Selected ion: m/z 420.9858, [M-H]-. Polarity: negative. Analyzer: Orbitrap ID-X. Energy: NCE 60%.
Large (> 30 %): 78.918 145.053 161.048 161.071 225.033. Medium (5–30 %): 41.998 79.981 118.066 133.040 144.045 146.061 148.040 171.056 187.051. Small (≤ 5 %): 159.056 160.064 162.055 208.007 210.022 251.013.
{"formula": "C17H15BrN2O4S", "diagnostic_ions": "78.918 = bromide; 41.998 = cyanate", "smiles": "O=S(=O)(NC(=O)Cc1ccc(Br)cc1)c1ccc2c(c1)CCC(=O)N2"}
